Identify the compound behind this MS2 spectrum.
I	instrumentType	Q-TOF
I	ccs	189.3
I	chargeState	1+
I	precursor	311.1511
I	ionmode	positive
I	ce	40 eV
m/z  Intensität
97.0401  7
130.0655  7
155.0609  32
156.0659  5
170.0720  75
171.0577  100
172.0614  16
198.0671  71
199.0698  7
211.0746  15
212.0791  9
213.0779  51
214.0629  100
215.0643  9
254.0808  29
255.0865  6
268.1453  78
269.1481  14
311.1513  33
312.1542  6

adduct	[M+H]+
neutral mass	310.1430
precursor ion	C17H19N4O2+
fragments	254.0808 C13H10N4O2+; 213.0779 C11H9N4O+; 171.0577 C10H7N2O+; 155.0609 C10H7N2+; 97.0401 C4H5N2O+
formula	C17H18N4O2
rdbe	11
groups	benzene ring, pyrimidine
smiles	CC(C)(C)Cc1nc(-c2ccc(Oc3ncccn3)cc2)no1
name	2-{4-[5-(2,2-dimethylpropyl)-1,2,4-oxadiazol-3-yl]phenoxy}pyrimidine
